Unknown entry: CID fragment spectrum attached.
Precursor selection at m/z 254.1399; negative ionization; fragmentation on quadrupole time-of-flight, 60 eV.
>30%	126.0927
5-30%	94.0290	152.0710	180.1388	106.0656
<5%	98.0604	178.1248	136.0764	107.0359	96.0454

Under [M-H]-, neutral M equals 254.1399 + 1.0073 = 255.1472 Da.
Q: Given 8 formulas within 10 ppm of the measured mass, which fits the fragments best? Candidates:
C13H21NO4 +0.5 ppm, 100%
C7H22N5O3P +4.5 ppm, 75%
C14H17N5 -4.8 ppm, 95%
C11H18FN5O -9.3 ppm, 100%
Coverage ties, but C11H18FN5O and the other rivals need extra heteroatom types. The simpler C13H21NO4 is right (+0.5 ppm; RDBE 4).
Explained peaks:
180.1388 C11H18NO-, loss of C2H2O3
152.0710 C8H10NO2-, loss of C5H10O2
126.0927 C7H12NO-, loss of C6H8O3
106.0656 C7H8N-, loss of C6H12O4
94.0290 C5H4NO-, loss of C8H16O3
The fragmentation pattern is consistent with O=C(O)C1CCCC(C(=O)NCC2(CO)CC2)C1, formula C13H21NO4.
